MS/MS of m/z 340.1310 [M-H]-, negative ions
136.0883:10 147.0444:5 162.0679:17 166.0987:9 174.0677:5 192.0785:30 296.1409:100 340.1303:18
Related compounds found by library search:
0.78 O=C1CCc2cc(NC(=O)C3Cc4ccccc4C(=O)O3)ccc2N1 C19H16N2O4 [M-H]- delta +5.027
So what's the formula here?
C18H19N3O4
Peak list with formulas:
296.1409 C17H18N3O2-, 192.0785 C9H10N3O2-, 162.0679 C8H8N3O-
Which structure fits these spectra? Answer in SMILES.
N(C(=O)C1Cc2ccccc2C(=O)O1)c1cc(C2CCOCC2)[nH]n1
Instrument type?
Bruker timsTOF Pro 2
Collision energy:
stepped 20/40/60 eV
CCS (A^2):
186.9
